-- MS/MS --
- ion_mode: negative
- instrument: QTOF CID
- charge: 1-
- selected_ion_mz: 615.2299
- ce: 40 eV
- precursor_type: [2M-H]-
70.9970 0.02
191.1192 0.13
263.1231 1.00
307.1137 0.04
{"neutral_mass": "308.1195", "formula": "C15H20N2O3S", "precursor_ion": "C30H39N4O6S2-", "groups": "carboxylic acid, amide, thiazole", "smiles": "CC1CC2CC2CC1C(=O)NCc1nc(CC(=O)O)cs1"}
